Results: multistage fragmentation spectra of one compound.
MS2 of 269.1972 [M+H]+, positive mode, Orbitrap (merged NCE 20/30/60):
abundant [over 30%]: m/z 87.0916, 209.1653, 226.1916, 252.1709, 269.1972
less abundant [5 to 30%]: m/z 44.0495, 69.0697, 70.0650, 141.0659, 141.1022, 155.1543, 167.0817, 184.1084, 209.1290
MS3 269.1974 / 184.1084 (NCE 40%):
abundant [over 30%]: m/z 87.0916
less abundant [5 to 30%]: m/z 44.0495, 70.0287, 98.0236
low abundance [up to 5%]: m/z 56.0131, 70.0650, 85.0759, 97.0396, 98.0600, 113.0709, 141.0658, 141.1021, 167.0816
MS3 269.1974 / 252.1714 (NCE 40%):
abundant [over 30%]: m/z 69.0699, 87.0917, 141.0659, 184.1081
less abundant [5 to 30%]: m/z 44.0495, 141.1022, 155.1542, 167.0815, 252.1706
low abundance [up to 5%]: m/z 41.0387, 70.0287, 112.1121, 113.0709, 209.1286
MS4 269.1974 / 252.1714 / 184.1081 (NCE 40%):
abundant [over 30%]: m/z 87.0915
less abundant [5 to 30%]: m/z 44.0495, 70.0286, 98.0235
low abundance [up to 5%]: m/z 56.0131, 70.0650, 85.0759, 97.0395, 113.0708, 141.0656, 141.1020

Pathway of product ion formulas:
C13H25N4O2+, minus C5H11N gives C8H14N3O2+
C13H25N4O2+, minus H3N gives C13H22N3O2+, minus C5H8 gives C8H14N3O2+
Formula	C13H24N4O2
Smiles	NC(=O)NCCC(=O)N1CCN(C2CCCC2)CC1
